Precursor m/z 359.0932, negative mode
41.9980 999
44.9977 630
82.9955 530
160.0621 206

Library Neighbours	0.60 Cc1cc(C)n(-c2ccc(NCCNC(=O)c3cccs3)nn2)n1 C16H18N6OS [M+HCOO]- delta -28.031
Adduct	[M+HCOO]-
Candidate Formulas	C14H14N6OS (+0.1 ppm), C16H17F3OS (-0.7 ppm), C10H16F6O4 (-0.9 ppm), C13H24ClFOS2 (+2.8 ppm), C11H21ClFN2O3P (-3.9 ppm); 30 CHNOPSFCl formulas within 5 ppm
Formula	C14H14N6OS
Groups	amide, thiophene, pyrazole
Name	N-(2-((6-(1H-pyrazol-1-yl)pyridazin-3-yl)amino)ethyl)thiophene-2-carboxamide
Smiles	O=C(NCCNc1ccc(-n2cccn2)nn1)c1cccs1
Instrument	Orbitrap ID-X
Collision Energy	60% (normalized)
